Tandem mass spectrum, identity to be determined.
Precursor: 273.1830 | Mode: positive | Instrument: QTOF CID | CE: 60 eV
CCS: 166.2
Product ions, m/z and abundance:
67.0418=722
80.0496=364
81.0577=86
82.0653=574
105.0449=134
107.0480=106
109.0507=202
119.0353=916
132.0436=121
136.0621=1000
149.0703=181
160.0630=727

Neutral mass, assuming [M+H]+: 273.1830 - 1.0073 = 272.1757 Da.
10 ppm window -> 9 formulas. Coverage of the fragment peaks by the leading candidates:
C11H21FN6O -1.3 ppm, 54%
C14H20N6 +2.9 ppm, 100%
C13H25ClN4 -3.9 ppm, 52%
C13H24N2O4 +7.8 ppm, 75%
Top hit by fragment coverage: C14H20N6 [+2.9 ppm, RDBE 8]
The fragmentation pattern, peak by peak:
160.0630 C7H6N5+, loss of C7H15N
119.0353 C5H3N4+, loss of C9H18N2
82.0653 C5H8N+, loss of C9H13N5
80.0496 C5H6N+, loss of C9H15N5
67.0418 C4H5N+, loss of C10H16N5
Product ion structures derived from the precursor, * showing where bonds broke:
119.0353 *c1ncnc2c1cnn2*
80.0496 *N1CC2CC2(*)C1
In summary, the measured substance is CC(C)(C)n1ncc2c(N3CC4CC4(N)C3)ncnc21, of composition C14H20N6.
